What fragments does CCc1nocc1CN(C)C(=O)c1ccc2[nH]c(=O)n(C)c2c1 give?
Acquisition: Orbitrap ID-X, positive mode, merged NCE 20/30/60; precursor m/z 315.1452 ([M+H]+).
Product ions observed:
HIGH [30-100%]: 54.034 [C3H4N+] 82.028 [C4H4NO+] 175.050 [C9H7N2O2+] 206.092 [C10H12N3O2+] | MID [5-30%]: 58.029 [C2H4NO+] 119.060 [C7H7N2+] 147.055 [C8H7N2O+] 149.071 [C8H9N2O+] 165.066 [C8H9N2O2+] 315.145 [C16H19N4O3+] | LOW [0-5%]: 121.076 [C7H9N2+] 134.047 [C7H6N2O+] 161.071 207.064 216.069 237.066
